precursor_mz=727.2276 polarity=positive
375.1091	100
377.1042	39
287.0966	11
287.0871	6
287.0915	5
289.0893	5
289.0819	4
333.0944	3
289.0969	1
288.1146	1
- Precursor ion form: [2M+Na]+
- What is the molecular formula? C17H21ClN2O4
- What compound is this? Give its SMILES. O=C(c1cccc(Cl)c1)N1CCCC(N(CC(=O)O)C(C)=O)CC1
- Which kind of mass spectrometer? Bruker timsTOF Pro 2
- Energy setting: stepped 20/40/60 eV
- CCS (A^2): 260.9
